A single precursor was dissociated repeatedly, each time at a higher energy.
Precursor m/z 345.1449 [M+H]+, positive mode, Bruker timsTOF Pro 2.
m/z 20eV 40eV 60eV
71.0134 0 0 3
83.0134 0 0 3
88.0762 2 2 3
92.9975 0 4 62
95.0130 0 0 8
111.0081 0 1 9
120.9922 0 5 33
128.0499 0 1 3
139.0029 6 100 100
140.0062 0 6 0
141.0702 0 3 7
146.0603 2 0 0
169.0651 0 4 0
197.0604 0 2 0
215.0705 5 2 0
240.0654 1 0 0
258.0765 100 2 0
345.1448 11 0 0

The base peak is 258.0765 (C14H12NO4+) when the collision energy is low and 139.0029 (C6H3O4+) when it is high.
Deduce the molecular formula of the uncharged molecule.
C18H20N2O5
2D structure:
O=C(O)c1coc(C(=O)NCC(c2ccccc2)N2CCOCC2)c1
